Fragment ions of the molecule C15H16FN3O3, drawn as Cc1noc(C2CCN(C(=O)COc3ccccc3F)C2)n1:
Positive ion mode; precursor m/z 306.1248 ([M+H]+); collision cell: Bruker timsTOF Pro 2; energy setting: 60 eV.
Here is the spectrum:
68.050 13
74.015 8
75.023 23
77.039 37
80.050 7
81.035 4
81.058 6
82.066 18
92.026 5
95.030 100
97.046 39
110.061 5
111.056 8
123.036 4
125.040 14
125.072 7
Collision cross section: 169.5
